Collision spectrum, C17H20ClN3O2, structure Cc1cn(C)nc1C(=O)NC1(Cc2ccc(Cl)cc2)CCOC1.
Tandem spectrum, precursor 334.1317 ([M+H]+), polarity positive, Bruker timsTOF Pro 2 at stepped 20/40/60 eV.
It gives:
ProductMz = 334.1321 195.0583 177.0474 141.0708 140.0824 125.0159 123.0562 122.0717 89.0393
abundance = 60 2 10 4 14 55 100 7 3
Ion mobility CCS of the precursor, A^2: 175.1
